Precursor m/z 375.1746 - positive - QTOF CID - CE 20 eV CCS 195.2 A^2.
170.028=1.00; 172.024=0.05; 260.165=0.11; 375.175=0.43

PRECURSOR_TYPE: [M+H]+
Neutral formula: C20H26N2O3S
SMILES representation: Cc1csc(=O)n1CCC(=O)N1CCC(CCc2ccc(O)cc2)CC1
Identify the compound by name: 3-(3-{4-[2-(4-hydroxyphenyl)ethyl]piperidin-1-yl}-3-oxopropyl)-4-methyl-2,3-dihydro-1,3-thiazol-2-one
